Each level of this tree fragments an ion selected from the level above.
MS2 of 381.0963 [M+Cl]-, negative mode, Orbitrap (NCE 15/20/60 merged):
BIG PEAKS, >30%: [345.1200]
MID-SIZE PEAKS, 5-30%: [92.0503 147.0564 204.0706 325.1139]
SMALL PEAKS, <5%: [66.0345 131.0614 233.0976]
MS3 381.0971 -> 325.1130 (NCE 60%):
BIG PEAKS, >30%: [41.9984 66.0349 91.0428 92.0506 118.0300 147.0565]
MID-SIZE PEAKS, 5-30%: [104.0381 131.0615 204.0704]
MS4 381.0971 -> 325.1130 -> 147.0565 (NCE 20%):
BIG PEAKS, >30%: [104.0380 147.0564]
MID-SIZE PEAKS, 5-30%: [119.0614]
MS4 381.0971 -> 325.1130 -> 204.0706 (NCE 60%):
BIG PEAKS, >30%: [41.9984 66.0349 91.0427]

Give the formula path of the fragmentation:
C14H20ClF2N4O2S- -(ClFH2)-> C14H18FN4O2S- -(C6H11FN2OS)-> C8H7N2O-
C14H20ClF2N4O2S- -(ClFH2)-> C14H18FN4O2S- -(C3H9N2OS)-> C11H9FN2O-
From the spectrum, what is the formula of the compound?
C14H20F2N4O2S
Elucidated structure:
CN=S(=O)(c1ccc(NC(=O)N2CCC(F)(F)C2)cc1)N(C)C
